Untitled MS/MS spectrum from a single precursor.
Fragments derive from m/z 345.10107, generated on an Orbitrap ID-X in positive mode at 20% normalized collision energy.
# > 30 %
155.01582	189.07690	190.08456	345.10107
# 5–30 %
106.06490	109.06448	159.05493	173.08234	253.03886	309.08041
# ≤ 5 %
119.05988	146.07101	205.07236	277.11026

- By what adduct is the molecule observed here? [M+H]+
- Determine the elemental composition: C16H16N4O3S
- Give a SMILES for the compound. Cc1ccc(S(=O)(=O)Nc2cccc(-n3cn[nH]c3=O)c2C)cc1
